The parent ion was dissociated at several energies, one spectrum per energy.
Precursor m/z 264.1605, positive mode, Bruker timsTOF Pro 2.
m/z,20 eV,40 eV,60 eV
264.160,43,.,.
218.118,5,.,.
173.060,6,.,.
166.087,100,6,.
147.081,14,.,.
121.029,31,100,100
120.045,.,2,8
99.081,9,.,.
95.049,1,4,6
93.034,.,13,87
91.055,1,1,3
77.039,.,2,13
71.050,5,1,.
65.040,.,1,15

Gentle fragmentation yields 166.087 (C9H12NO2+) as the main ion, while stronger fragmentation makes 121.029 (C7H5O2+) the main ion.
Note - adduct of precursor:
[M+H]+
Which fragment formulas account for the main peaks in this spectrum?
166.087 C9H12NO2+, 147.081 C10H11O+, 121.029 C7H5O2+, 93.034 C6H5O+, 77.039 C6H5+, 65.040 C5H5+
Neutral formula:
C15H21NO3
Enter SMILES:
N(CC)C(=O)c1ccc(OC2CC(OCC)C2)cc1
